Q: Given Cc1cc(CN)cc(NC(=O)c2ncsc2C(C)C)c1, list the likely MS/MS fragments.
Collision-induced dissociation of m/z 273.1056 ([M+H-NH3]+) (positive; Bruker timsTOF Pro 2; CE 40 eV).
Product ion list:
**moderate (5-30%)** 146.061 [C9H8NO+]; 176.054; 215.027 [C11H7N2OS+]
**intense (30-100%)** 97.011 [C5H5S+]; 120.082 [C8H10N+]; 126.038 [C6H8NS+]; 152.018 [C7H6NOS+]; 154.033 [C7H8NOS+]; 186.038; 213.049 [C12H9N2S+]; 216.037 [C11H8N2OS+]; 231.060 [C12H11N2OS+]
